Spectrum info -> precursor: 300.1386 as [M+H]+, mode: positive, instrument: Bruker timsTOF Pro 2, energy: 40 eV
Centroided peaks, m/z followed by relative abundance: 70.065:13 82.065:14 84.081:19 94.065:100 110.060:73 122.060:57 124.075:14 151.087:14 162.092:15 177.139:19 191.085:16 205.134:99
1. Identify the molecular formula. C13H21N3O3S
2. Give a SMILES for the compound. Cn1ccc(CN2CCCC(NS(C)(=O)=O)C2)cc1=O
